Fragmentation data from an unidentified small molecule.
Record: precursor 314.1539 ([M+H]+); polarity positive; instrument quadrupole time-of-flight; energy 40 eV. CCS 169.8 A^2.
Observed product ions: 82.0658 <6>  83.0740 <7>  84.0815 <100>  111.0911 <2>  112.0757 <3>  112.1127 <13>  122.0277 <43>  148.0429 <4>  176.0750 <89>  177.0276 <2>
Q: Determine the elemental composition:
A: C14H23N3O3S
Q: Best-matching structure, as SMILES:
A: CCS(=O)(=O)N1CCCC(C(=O)NCC2(C#N)CCC2)C1
